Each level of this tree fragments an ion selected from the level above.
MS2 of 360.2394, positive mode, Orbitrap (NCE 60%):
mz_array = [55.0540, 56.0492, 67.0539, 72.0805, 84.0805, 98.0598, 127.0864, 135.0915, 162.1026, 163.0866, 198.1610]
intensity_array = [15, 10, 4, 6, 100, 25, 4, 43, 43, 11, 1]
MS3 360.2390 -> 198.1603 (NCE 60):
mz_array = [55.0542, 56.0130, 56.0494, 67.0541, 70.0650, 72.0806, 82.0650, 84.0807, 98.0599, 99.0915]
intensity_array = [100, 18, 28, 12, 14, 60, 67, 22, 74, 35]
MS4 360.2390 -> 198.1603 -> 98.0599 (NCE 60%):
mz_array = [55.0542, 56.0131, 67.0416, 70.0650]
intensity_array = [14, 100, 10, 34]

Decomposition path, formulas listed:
C19H30N5O2+ -(C9H10N2O)-> C10H20N3O+ -(C5H12N2)-> C5H8NO+
adduct	[M+H]+
formula	C19H29N5O2
smiles	O=C(Cc1n[nH]c2c1CCCC2)NC1CCCN(C(=O)N2CCCC2)C1
